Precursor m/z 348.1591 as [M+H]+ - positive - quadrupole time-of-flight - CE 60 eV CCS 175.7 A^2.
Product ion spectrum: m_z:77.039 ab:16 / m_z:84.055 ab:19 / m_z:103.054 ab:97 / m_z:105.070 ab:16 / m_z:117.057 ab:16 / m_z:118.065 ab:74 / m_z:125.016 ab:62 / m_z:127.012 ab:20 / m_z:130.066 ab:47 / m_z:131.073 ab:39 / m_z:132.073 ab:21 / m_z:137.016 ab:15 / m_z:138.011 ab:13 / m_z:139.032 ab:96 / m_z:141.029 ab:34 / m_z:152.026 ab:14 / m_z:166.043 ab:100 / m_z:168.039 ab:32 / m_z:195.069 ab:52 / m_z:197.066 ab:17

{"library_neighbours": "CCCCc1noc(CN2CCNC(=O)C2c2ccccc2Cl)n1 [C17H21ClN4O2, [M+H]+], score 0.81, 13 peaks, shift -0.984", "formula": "C17H22ClN5O", "rdbe": "9", "smiles": "CCCn1c(C)nnc1CN1CCNC(=O)C1c1ccccc1Cl"}
